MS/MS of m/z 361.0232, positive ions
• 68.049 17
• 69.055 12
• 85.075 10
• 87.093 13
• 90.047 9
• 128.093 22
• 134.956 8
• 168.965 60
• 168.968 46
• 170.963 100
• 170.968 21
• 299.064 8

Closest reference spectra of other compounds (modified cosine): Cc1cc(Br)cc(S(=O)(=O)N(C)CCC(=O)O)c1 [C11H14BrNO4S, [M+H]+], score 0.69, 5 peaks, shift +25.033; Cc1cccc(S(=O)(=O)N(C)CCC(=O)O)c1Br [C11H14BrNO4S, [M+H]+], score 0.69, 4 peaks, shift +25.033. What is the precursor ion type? [M+H]+. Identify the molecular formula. C13H17BrN2O3S. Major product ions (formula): 168.965 C7H6Br+; 128.093 C6H12N2O+; 68.049 C4H6N+. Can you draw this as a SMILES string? O=C(CS(=O)(=O)Cc1cccc(Br)c1)N1CCC(N)C1. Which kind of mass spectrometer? Bruker timsTOF Pro 2. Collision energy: 40 eV. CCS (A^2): 166.2.
